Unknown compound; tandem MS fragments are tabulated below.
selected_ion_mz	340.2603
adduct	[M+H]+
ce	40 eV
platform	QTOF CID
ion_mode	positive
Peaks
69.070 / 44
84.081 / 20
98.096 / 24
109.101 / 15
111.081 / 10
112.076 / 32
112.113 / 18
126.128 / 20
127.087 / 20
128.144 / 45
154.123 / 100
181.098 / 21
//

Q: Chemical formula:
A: C18H33N3O3
Q: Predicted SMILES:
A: O=C(NC1CCN(C(=O)CCOC)CC1)N1CCC(C)CC(C)C1
